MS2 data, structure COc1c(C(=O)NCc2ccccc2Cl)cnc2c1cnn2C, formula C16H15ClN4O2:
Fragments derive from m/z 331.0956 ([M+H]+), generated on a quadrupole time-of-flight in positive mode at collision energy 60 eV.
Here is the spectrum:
x 89.039; int 164,
x 99.000; int 106,
x 120.056; int 171,
x 121.064; int 86,
x 125.016; int 1000,
x 132.056; int 157,
x 149.059; int 243,
x 162.067; int 79
CCS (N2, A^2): 177.3
